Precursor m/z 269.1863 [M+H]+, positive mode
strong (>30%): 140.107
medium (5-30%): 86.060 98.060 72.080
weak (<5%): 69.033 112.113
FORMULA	C14H24N2O3
FRAGMENTS	140.107 C8H14NO+; 98.060 C5H8NO+; 86.060 C4H8NO+; 72.080 C4H10N+; 69.033 C4H5O+
NAME	3-methyl-N-{[(2R)-oxolan-2-yl]methyl}-2-(2-oxopyrrolidin-1-yl)butanamide
SMILES	CC(C)C(C(=O)NCC1CCCO1)N1CCCC1=O
INSTRUMENT	Bruker timsTOF Pro 2
COLLISION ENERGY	40 eV
CCS	163.3
